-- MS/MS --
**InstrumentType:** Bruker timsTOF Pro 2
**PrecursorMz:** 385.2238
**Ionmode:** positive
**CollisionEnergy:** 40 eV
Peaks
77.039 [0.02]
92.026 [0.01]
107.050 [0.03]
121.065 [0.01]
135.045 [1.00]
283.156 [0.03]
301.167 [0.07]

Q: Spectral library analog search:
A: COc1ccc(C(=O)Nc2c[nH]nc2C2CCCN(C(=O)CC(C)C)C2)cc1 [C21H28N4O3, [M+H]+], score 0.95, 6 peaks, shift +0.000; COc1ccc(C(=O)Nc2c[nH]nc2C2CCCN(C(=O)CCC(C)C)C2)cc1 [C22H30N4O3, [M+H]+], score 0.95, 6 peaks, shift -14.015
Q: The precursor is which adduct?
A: [M+H]+
Q: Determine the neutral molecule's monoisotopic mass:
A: 384.2161
Q: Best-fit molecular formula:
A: C21H28N4O3
Q: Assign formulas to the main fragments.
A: 301.167 C16H21N4O2+, 135.045 C8H7O2+, 107.050 C7H7O+
Q: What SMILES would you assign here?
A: CCCCC(=O)N1CCCC(c2n[nH]cc2NC(=O)c2ccc(OC)cc2)C1
